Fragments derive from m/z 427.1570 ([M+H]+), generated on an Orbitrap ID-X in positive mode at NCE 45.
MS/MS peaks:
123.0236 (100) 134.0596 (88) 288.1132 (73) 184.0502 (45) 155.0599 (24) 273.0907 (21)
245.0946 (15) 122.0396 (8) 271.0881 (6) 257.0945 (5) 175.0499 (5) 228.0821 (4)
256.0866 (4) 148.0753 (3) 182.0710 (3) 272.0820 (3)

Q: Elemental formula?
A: C25H19FN4O2
Q: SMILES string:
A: c1(OC)ccc(C2=NN(C(=O)c3ccccc3F)C(c3ccc4nccnc4c3)C2)cc1
